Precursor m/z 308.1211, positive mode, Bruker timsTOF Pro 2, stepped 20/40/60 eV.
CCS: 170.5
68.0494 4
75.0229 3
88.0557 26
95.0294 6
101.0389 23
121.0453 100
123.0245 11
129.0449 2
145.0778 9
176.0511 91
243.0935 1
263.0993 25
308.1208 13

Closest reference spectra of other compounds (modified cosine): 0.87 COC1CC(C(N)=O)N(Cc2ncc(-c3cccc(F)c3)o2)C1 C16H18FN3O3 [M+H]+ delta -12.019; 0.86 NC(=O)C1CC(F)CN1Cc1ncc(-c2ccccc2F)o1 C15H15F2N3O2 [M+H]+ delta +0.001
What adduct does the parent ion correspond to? [M+H]+
What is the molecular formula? C15H15F2N3O2
What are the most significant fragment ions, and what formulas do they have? 263.0993 C14H13F2N2O+; 176.0511 C10H7FNO+; 88.0557 C4H7FN+
Neutral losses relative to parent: CH3NO (formamide (or NH3 + CO)) to 263.0993
Q: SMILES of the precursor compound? c1cc(F)cc(-c2cnc(CN3CC(F)CC3C(N)=O)o2)c1
